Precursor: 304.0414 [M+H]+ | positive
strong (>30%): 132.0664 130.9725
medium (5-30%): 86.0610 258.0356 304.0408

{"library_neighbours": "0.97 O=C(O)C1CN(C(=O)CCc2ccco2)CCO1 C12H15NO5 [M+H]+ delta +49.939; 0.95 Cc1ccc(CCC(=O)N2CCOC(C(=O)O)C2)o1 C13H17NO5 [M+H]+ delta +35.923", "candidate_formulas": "C12H14ClNO4S (+3.0 ppm), C16H3F2N5 (-5.0 ppm), C10H11ClFN5OS (-5.2 ppm), C11H9N7S2 (-6.5 ppm), C9H12ClF2NO6 (+6.6 ppm); 61 CHNOPSFCl formulas within 10 ppm", "formula": "C12H14ClNO4S", "fragments": "258.0356 C11H13ClNO2S+; 132.0664 C5H10NO3+; 130.9725 C5H4ClS+; 86.0610 C4H8NO+", "groups": "carboxylic acid, amide, morpholine, thiophene, aryl chloride", "smiles": "O=C(O)C1COCCN1C(=O)CCc1ccc(Cl)s1", "instrument": "Bruker timsTOF Pro 2", "collision_energy": "20 eV", "ccs": "164.7"}
